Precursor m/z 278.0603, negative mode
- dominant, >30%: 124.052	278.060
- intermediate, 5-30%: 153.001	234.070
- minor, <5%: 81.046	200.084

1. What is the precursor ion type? [M-H]-
2. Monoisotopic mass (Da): 279.0678
3. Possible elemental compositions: C12H13N3O3S (-0.7 ppm), C15H9F4N (+1.7 ppm), C10H10FN7S (-9.6 ppm); 40 CHNOPSFCl formulas within 10 ppm
4. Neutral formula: C12H13N3O3S
5. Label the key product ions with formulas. 234.070 C11H12N3OS-; 153.001 C7H5O2S-; 124.052 C5H6N3O-
6. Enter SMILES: c1cc(C(=O)NC(CC(=O)O)c2cccs2)n(C)n1
7. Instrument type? Bruker timsTOF Pro 2
8. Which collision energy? 20/40/60 eV combined
9. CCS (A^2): 164.1
